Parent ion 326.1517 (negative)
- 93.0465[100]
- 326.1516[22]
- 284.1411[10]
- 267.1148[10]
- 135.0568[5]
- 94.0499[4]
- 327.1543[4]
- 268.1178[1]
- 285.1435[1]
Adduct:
[M-H]-
Give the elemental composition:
C18H21N3O3
Calculated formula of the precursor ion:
C18H20N3O3-
Fragmentation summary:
284.1411 C16H18N3O2-, 267.1148 C16H15N2O2-, 135.0568 C7H7N2O-, 93.0465 C5H5N2-
What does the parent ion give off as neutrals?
C2H2O (ketene) to 284.1411
Q: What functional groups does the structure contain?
amide, benzene ring, pyridine
Tentative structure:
CCOc1ccccc1C(CC(=O)Nc1ccncc1)NC(C)=O
Instrument:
Bruker timsTOF Pro 2
Which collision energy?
stepped 20/40/60 eV
CCS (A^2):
182.2
